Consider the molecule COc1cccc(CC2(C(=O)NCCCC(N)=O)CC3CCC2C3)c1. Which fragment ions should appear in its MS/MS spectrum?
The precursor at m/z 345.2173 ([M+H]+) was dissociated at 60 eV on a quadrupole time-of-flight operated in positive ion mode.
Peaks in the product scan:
{"MZ": [77.039, 79.054, 81.070, 91.054, 93.070, 105.070, 121.065, 135.081, 147.081, 158.074, 173.096],
 "I": [0.09, 0.11, 0.12, 0.32, 0.06, 0.06, 1.00, 0.07, 0.11, 0.05, 0.06]}
